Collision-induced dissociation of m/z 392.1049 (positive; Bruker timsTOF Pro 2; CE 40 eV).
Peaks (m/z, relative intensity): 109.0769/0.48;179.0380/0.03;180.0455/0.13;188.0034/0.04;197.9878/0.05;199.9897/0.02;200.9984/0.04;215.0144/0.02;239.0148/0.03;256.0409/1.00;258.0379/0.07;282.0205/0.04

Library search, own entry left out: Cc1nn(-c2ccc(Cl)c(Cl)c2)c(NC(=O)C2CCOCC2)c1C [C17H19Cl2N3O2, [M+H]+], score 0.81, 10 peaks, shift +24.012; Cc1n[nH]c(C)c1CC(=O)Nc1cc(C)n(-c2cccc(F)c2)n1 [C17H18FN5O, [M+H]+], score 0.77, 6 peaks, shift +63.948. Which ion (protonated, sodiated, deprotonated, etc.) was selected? [M+H]+. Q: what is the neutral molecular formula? C18H19Cl2N5O. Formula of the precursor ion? C18H20Cl2N5O+. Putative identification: N-[1-(3,4-dichlorophenyl)-3,4-dimethyl-1H-pyrazol-5-yl]-2-(1-methyl-1H-pyrazol-4-yl)propanamide. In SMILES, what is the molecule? Cc1nn(-c2ccc(Cl)c(Cl)c2)c(NC(=O)C(C)c2cnn(C)c2)c1C.
